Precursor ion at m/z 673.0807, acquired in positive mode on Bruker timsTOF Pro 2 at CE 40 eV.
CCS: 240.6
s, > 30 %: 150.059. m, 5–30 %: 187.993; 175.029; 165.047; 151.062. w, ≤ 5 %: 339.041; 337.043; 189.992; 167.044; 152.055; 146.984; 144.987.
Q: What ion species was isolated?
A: [2M+H]+
Q: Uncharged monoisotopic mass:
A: 336.0369
Q: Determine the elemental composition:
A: C12H17ClN2O3S2
Q: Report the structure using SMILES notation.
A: O=C(NCCc1ccc(Cl)s1)NC1CCCS(=O)(=O)C1
Q: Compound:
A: 3-[2-(5-chlorothiophen-2-yl)ethyl]-1-(1,1-dioxo-1lambda6-thian-3-yl)urea
